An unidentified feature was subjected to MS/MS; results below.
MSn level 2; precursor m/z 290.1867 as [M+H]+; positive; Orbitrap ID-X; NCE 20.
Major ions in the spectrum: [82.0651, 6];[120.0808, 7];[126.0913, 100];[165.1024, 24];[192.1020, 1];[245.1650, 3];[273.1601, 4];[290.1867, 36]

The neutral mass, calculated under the [M+H]+ assumption, is 290.1867 - 1.0073 = 289.1794 Da.
5 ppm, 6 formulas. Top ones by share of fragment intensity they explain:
C9H23N9S -1.0 ppm, 12%
C16H23N3O2 +1.4 ppm, 100%
C13H24FN3O3 -2.6 ppm, 73%
C14H28NO3P -4.3 ppm, 73%
C15H28ClNO2 -5.0 ppm, 73%
Fragment-based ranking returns C16H23N3O2; error = +1.4 ppm, RDBE = 7.
Interpretation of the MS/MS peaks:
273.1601 C16H21N2O2+, loss of ammonia (H3N)
245.1650 C15H21N2O+, loss of formamide (or NH3 + CO) (CH3NO)
165.1024 C9H13N2O+, loss of C7H11NO
126.0913 C7H12NO+, loss of C9H12N2O
120.0808 C8H10N+, loss of C8H14N2O2; phenylalanine immonium
82.0651 C5H8N+, loss of C11H16N2O2
Structural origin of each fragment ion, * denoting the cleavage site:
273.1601 *C(=O)C(Cc1ccccc1)NC(=O)CCC1CCNC1
245.1650 *C(Cc1ccccc1)NC(=O)CCC1CCNC1
165.1024 *NC(Cc1ccccc1)C(N)=O
126.0913 *C(=O)CCC1CCNC1
What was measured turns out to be c1cccc(CC(NC(=O)CCC2CCNC2)C(N)=O)c1, i.e. C16H23N3O2.
